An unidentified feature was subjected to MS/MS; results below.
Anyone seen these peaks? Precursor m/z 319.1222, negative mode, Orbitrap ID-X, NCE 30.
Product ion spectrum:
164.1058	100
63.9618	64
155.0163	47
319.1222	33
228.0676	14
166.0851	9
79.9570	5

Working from [M-H]-: M = 319.1222 + 1.0073 = 320.1295 Da.
Q: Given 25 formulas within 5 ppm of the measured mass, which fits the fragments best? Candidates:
C12H18F2N4O4 -0.4 ppm, 71%
C15H17FN4O3 +3.1 ppm, 65%
C15H20N4O2S -3.8 ppm, 98%
C13H14F2N8 -4.6 ppm, 67%
C7H22ClFN8OS -4.7 ppm, 71%
Peak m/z 63.9618 is consistent with O2S-, a subformula of C15H20N4O2S but not of C12H18F2N4O4.
With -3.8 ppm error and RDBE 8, C15H20N4O2S fits the fragments better than the alternatives.
Given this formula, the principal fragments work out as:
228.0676 C8H12N4O2S-, loss of C7H7
164.1058 C8H12N4-, loss of C7H7O2S
155.0163 C7H7O2S-, loss of C8H12N4
63.9618 O2S-, loss of C15H19N4
With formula C15H20N4O2S, the structure that explains the spectrum is Cc1nc(N(C)C)nc(C)c1NS(=O)(=O)Cc1ccccc1.
